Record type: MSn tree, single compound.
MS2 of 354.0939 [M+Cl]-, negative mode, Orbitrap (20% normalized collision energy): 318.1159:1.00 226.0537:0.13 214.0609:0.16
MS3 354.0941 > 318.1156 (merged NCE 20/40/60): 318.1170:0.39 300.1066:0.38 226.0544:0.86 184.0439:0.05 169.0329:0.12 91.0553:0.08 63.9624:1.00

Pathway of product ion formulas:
C17H21ClNO3S- -(ClH)-> C17H20NO3S-
Which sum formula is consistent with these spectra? C17H21NO3S. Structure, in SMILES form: Cc1cccc(CS(=O)(=O)NCC(O)Cc2ccccc2)c1.
